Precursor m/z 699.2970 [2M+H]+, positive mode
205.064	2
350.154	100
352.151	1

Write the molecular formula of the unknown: C17H23N3O3S
Can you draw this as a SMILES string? NS(=O)(=O)CC1CCN(C(=O)NC2C3Cc4ccccc4C32)CC1
Instrument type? Bruker timsTOF Pro 2
Which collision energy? 20 eV
Collision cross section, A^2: 252.4
